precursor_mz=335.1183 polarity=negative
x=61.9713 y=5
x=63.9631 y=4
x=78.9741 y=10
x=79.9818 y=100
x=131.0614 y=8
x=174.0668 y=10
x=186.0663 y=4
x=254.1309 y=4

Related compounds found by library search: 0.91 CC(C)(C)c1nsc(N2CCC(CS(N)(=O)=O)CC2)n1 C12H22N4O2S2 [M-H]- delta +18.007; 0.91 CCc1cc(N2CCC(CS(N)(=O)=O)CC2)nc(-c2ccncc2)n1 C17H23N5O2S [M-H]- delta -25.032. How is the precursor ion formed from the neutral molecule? [M-H]-. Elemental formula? C15H20N4O3S. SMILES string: Cc1ccc(-c2noc(N3CCC(CS(N)(=O)=O)CC3)n2)cc1. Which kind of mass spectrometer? Bruker timsTOF Pro 2. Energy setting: 40 eV. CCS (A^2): 192.0.
